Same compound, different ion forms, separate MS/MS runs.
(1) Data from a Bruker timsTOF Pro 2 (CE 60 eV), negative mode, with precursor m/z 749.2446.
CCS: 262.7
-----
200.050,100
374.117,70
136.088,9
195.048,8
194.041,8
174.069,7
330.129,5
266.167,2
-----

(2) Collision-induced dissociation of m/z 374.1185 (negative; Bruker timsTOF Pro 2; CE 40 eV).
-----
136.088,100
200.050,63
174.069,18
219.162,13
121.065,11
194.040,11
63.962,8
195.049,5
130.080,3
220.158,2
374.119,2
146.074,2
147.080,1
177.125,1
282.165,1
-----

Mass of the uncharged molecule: 375.1259 from 749.2446 as [2M-H]-, 375.1258 from 374.1185 as [M-H]-.
1. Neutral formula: C18H21N3O4S
2. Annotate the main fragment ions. from the [2M-H]- precursor, 200.050 C7H10N3O2S-; 136.088 C7H10N3-
3. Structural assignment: Cn1cc(NS(=O)(=O)c2cc(C(=O)O)cc3c2CCCC3)c(C2CC2)n1
